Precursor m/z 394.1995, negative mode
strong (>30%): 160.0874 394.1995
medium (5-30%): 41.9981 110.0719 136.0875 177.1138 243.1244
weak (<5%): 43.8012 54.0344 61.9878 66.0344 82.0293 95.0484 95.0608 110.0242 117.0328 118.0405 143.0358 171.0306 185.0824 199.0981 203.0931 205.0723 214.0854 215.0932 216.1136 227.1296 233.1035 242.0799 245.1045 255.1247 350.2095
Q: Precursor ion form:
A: [M-H]-
Q: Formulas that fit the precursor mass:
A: C16H30FN3O7 (0.0 ppm), C20H25N7O2 (-0.5 ppm), C17H29ClF3N5 (+1.1 ppm), C13H30FN9S2 (+4.6 ppm); 30 CHNOPSFCl formulas within 5 ppm
Q: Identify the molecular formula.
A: C20H25N7O2
Q: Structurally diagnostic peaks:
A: 41.9981 = cyanate
Q: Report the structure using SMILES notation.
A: Cc1cc(N2CCCC(NC(=O)c3cnc4c(cnn4C(C)C)c3)C2=O)n(C)n1
Q: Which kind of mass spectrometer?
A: Orbitrap ID-X
Q: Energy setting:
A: NCE 20/45/60 merged
